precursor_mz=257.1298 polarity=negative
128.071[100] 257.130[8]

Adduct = [M-H]-
Neutral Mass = 258.1368
Candidate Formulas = C15H18N2O2 (+1.0 ppm), C8H15FN8O (+6.9 ppm), C9H20F2N2O4 (-7.9 ppm); 13 CHNOPSFCl formulas within 10 ppm
Formula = C15H18N2O2
Fragments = 128.071 C6H10NO2-
Rdbe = 8
Smiles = C(c1ccc2cc[nH]c2c1)N(C)CC1CC1C(=O)O
Instrument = Bruker timsTOF Pro 2
Collision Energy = stepped 20/40/60 eV
Ccs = 170.8
